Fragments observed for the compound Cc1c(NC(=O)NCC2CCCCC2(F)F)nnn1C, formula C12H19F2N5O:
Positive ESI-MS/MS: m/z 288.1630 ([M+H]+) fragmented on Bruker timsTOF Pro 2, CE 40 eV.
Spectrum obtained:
Large [> 30 %]: 139.062 [C5H7N4O+] | Medium [5–30 %]: 85.077 [C4H9N2+] 93.071 111.056 [C5H7N2O+] 113.080 | Small [≤ 5 %]: 77.040 83.062 [C4H7N2+] 91.055
